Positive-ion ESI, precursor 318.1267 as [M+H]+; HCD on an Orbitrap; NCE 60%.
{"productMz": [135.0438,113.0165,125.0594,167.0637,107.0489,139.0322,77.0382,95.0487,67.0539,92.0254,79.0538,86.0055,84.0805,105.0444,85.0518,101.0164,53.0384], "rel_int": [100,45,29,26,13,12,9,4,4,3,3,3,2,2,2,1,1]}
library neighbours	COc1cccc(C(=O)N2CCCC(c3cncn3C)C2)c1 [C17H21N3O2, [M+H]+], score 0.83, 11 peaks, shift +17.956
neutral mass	317.1198
formula	C16H19N3O2S
fragments	167.0637 C8H11N2S+; 135.0438 C8H7O2+; 113.0165 C4H5N2S+
smiles	c1(C(=O)NCC2CCCN2c2nccs2)cccc(OC)c1
